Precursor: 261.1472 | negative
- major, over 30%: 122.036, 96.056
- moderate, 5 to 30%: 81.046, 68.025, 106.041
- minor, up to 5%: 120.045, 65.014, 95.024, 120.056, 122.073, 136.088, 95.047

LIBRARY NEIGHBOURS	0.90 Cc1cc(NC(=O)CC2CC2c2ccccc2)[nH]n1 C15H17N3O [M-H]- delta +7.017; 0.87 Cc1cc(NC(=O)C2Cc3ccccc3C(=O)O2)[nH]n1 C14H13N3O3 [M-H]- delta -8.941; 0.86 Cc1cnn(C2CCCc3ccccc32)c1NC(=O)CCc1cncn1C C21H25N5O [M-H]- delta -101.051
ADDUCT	[M-H]-
CANDIDATE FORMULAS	C14H21F3O (+0.1 ppm), C12H18N6O (+1.0 ppm), C9H19FN6O2 (-3.3 ppm), C17H20F2 (+4.5 ppm), C7H18F4N6 (+6.0 ppm); 12 CHNOPSFCl formulas within 10 ppm
FORMULA	C12H18N6O
GROUPS	amide, pyrazole
SMILES	Cc1cc(NC(=O)Cn2ccnn2)n(C(C)(C)C)n1
INSTRUMENT	Bruker timsTOF Pro 2
COLLISION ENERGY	60 eV
CCS	165.9
